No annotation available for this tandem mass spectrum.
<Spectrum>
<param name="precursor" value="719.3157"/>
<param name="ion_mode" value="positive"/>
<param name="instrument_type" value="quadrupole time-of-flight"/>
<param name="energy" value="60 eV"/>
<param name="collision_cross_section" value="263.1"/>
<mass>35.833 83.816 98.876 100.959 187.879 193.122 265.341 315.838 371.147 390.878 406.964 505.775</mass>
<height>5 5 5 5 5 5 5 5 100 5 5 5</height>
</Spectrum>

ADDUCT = [2M+Na]+
PRECURSOR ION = C34H48N8NaO4S2+
FORMULA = C17H24N4O2S
SMILES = CN1CCOCC1C(=O)NC(CCSC)c1nc2ccccc2[nH]1
